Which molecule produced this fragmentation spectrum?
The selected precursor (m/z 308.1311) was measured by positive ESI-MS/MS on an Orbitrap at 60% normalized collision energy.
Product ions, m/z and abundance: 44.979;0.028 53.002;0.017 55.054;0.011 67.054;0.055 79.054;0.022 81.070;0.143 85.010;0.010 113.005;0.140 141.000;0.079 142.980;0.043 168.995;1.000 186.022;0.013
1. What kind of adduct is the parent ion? [M+H]+
2. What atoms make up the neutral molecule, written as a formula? C16H21NO3S
3. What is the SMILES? CC1CC2CCCCC2N1C(=O)c1scc2c1OCCO2
